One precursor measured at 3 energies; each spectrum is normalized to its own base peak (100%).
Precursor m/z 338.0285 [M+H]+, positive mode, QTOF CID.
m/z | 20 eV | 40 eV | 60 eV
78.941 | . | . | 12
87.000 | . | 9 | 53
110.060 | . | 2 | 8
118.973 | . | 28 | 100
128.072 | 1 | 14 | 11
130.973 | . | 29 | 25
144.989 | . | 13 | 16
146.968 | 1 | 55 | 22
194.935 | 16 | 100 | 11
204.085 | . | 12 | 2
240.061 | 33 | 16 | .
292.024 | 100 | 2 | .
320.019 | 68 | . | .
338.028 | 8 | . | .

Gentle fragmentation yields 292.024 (C11H15ClNO2S2+) as the main ion, while stronger fragmentation makes 118.973 (C4H4ClS+) the main ion.
- Fragment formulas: 320.019 C12H15ClNO3S2+, 292.024 C11H15ClNO2S2+, 194.935 C5H4ClO2S2+, 130.973 C5H4ClS+, 128.072 C6H10NO2+, 118.973 C4H4ClS+
- What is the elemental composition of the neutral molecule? C12H16ClNO4S2
- Structure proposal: Cc1cc(S(=O)(=O)N2CC(C(=O)O)CCC2C)sc1Cl
